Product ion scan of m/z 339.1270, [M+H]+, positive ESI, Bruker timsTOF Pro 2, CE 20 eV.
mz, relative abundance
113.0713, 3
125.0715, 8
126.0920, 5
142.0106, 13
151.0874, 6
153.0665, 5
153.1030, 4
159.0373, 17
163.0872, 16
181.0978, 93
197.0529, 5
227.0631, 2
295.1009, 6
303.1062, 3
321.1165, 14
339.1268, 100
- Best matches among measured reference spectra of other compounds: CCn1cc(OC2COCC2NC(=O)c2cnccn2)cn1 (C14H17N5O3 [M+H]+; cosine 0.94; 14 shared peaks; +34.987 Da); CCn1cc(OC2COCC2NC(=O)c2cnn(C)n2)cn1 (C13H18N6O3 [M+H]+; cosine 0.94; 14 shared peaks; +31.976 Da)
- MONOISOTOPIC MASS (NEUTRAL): 338.1190
- Deduce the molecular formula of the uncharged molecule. C15H16F2N4O3
- For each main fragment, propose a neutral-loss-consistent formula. 321.1165 C15H15F2N4O2+, 159.0373 C6H5F2N2O+, 142.0106 C6H2F2NO+
- Losses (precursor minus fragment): H2O (water) to 321.1165
- Proposed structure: CCn1cc(OC2COCC2NC(=O)c2ncc(F)cc2F)cn1
